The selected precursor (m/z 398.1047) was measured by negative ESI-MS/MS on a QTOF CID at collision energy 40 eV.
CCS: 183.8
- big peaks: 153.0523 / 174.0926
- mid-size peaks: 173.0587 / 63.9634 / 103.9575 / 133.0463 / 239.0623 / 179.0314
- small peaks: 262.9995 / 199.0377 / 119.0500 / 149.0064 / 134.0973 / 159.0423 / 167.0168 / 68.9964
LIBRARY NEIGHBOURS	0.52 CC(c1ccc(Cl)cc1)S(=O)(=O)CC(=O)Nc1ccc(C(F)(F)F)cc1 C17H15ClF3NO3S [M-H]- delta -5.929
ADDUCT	[M-H]-
FORMULA	C19H20F3NO3S
FRAGMENTS	262.9995 C10H6F3O3S-; 239.0623 C11H13NO3S-; 174.0926 C11H12NO-; 149.0064 C8H5OS-; 119.0500 C8H7O-; 103.9575 C2O3S-; 63.9634 O2S-
SMILES	CC(C)c1cccc(NC(=O)CS(=O)(=O)Cc2ccccc2C(F)(F)F)c1
